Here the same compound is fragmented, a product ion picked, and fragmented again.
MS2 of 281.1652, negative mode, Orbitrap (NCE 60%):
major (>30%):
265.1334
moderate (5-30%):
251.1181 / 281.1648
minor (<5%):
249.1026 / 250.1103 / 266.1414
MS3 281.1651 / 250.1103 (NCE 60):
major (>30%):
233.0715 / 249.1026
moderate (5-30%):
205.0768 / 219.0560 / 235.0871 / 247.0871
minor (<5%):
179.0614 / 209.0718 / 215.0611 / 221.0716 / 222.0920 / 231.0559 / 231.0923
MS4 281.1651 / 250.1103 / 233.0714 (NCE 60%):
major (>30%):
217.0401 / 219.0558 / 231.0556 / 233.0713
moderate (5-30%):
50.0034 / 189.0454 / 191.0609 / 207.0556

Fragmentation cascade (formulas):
C18H21N2O-, minus C2H7 gives C16H14N2O-, minus CH5 gives C15H9N2O-
1. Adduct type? [M-H]-
2. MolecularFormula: C18H22N2O
3. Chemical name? Malonoben
4. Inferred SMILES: Oc1c(C(C)(C)C)cc(C=C(C#N)C#N)cc1C(C)(C)C
